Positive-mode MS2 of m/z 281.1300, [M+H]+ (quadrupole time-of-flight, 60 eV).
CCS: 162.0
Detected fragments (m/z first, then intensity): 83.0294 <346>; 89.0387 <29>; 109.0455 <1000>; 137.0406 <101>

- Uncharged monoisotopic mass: 280.1223
- Neutral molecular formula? C14H17FN2O3
- Fragmentation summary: 137.0406 C8H6FO+; 109.0455 C7H6F+
- Telltale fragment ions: 109.0455 = fluorobenzyl
- Connectivity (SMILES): NC(=O)C1(O)CCCN(C(=O)c2cc(C)cc(F)c2)C1
- Name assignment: 1-(3-fluoro-5-methylbenzoyl)-3-hydroxypiperidine-3-carboxamide
